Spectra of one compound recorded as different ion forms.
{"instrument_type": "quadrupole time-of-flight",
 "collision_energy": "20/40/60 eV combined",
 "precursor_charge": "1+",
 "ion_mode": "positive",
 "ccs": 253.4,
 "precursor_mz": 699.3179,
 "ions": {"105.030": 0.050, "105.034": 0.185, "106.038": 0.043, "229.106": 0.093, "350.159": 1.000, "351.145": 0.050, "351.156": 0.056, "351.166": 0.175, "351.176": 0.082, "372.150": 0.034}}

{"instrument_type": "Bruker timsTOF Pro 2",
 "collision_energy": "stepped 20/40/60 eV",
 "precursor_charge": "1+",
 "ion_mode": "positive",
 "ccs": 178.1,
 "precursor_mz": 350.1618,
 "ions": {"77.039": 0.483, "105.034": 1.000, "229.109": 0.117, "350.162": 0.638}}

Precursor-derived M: 349.1553 from 699.3179 as [2M+H]+, 349.1545 from 350.1618 as [M+H]+.
Elemental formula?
C19H19N5O2
Fragmentation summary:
from the [2M+H]+ precursor, 350.159 C19H20N5O2+, 229.106 C12H13N4O+, 105.034 C7H5O+
SMILES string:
Cc1ccnc(-c2noc(C3CCCN(C(=O)c4ccccc4)C3)n2)n1
Identify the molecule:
2-[5-(1-benzoylpiperidin-3-yl)-1,2,4-oxadiazol-3-yl]-4-methylpyrimidine
